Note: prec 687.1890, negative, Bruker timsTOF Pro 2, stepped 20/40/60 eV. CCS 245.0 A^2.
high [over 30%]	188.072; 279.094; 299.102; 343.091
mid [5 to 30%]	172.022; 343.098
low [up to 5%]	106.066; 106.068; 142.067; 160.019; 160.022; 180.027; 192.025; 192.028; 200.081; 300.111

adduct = [2M-H]-
formula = C15H15F3N2O4
fragments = 299.102 C14H14F3N2O2-; 188.072 C11H10NO2-; 172.022 C7H4F2NO2-
smiles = O=C(O)Cc1cccc(NC(=O)C2CC(=O)N(CC(F)(F)F)C2)c1
